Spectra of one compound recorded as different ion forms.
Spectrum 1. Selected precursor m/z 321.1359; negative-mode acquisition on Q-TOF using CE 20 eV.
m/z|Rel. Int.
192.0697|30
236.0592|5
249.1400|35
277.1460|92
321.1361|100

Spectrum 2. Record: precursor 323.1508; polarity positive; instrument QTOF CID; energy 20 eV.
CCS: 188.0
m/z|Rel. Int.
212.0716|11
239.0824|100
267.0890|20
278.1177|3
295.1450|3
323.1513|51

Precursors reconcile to 322.1432 from 321.1359 as [M-H]-, 322.1435 from 323.1508 as [M+H]+.
1. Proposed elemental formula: C18H18N4O2
2. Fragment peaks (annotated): from the [M+H]+ precursor, 267.0890 C14H11N4O2+
3. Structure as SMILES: CC(C)(C)n1cc(C=Cc2ccc3cc(C(=O)O)ccc3n2)nn1
4. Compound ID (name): 2-[2-(1-tert-butyl-1H-1,2,3-triazol-4-yl)ethenyl]quinoline-6-carboxylic acid
